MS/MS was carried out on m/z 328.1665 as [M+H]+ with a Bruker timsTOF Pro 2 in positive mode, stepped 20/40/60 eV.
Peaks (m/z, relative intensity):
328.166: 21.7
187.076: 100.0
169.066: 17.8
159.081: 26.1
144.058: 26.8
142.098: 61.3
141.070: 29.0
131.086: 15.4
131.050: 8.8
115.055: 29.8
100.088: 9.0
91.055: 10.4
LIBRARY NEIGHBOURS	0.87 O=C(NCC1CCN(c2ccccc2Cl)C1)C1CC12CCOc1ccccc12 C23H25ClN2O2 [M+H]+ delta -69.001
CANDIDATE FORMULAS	C18H21N3O3 (+2.8 ppm), C10H26ClN7OS (-4.8 ppm), C10H25N5O5S (+4.8 ppm); 35 CHNOPSFCl formulas within 10 ppm
FORMULA	C18H21N3O3
SMILES	Cc1nc(CCN(C)C(=O)C2CC23CCOc2ccccc23)no1
